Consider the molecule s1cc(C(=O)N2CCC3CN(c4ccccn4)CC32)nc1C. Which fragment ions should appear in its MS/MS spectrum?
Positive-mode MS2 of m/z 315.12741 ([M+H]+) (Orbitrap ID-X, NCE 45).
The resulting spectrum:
95.06019 8
107.06025 31
126.00070 57
144.01132 100
145.07600 8
155.02724 6
173.10744 69
188.11826 7
193.07944 9
221.07457 18
297.11722 20
315.12763 25
